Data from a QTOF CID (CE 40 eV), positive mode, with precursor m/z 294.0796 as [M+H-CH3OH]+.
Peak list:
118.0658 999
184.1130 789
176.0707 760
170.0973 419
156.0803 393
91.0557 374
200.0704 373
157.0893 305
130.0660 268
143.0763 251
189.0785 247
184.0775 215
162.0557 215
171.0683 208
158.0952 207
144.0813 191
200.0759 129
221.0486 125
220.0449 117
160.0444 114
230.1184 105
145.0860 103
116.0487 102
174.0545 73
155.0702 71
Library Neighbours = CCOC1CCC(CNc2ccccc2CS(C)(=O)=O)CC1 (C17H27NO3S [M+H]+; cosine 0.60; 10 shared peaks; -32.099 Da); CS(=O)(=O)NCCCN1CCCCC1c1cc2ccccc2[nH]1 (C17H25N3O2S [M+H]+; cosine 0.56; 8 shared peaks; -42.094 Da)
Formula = C15H19NO5S
Precursor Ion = C14H16NO4S+
Diagnostic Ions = 91.0557 = benzyl/tropylium
Groups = carboxylic acid; methoxy; aniline nitrogen; sulfonamide; benzene ring
Smiles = COC1(CS(=O)(=O)N2CCc3cc(C(=O)O)ccc32)CCC1
